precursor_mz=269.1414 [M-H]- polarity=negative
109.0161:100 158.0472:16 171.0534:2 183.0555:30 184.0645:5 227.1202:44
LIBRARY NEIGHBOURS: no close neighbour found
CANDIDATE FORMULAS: C15H18N4O (+2.3 ppm), C14H23ClN2O (-4.5 ppm), C10H18F4N4 (+7.1 ppm); 15 CHNOPSFCl formulas within 10 ppm
FORMULA: C15H18N4O
FRAGMENTS: 109.0161 C3HN4O-
NAME: 4-cyclohexyl-N-(4H-1,2,4-triazol-3-yl)benzamide
SMILES: O=C(Nc1nnc[nH]1)c1ccc(C2CCCCC2)cc1
INSTRUMENT: Bruker timsTOF Pro 2
COLLISION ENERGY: 60 eV
CCS: 172.1
